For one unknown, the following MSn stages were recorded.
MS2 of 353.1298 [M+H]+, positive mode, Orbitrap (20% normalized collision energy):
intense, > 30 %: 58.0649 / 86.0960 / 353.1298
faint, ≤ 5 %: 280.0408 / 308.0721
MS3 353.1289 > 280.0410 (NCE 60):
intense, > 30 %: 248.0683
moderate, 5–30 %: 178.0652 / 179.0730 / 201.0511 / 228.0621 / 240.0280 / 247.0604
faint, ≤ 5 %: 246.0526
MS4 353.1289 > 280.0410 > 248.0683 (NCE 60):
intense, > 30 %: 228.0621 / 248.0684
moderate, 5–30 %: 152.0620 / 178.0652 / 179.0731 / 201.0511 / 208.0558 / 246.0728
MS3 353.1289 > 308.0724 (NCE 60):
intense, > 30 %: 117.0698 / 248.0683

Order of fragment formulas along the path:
C18H20F3N2S+ -(C4H11N)-> C14H9F3NS+ -(S)-> C14H9F3N+
C18H20F3N2S+ -(C2H7N)-> C16H13F3NS+
Give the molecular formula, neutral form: C18H19F3N2S. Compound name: triflupromazine. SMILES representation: c12cc(C(F)(F)F)ccc1Sc1ccccc1N2CCCN(C)C.
